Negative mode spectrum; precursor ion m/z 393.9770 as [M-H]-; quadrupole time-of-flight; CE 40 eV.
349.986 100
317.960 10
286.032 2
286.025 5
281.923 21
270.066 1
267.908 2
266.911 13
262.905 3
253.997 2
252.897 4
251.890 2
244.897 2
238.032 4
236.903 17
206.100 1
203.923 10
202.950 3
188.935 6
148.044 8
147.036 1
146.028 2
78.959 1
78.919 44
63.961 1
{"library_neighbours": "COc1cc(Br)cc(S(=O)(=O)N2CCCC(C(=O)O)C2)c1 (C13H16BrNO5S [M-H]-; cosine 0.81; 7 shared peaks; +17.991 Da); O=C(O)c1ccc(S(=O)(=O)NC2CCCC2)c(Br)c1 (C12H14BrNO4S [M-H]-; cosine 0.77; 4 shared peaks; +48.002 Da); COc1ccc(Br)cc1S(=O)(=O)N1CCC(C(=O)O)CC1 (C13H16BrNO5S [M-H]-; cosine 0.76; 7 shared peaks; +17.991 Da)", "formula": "C13H15BrFNO5S", "neutral_losses": "CO2 (carbon dioxide) to 349.986", "smiles": "COc1cc(Br)c(F)cc1S(=O)(=O)N1CCCC(C(=O)O)C1"}
